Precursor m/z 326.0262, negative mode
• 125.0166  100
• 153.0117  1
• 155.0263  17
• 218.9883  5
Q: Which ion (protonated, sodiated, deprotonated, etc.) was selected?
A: [M-H]-
Q: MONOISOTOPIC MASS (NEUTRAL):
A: 327.0332
Q: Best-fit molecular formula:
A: C14H14ClNO4S
Q: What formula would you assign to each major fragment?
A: 218.9883 C8H8ClO3S-; 155.0263 C8H8ClO-; 125.0166 C7H6Cl-
Q: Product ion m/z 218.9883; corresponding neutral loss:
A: C6H5NO
Q: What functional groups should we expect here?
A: phenol, methoxy, aniline nitrogen, sulfonamide, benzene ring, aryl chloride
Q: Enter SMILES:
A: COc1cc(C)c(Cl)cc1S(=O)(=O)Nc1ccccc1O
Q: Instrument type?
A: Bruker timsTOF Pro 2
Q: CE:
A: 40 eV
Q: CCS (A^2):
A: 168.2
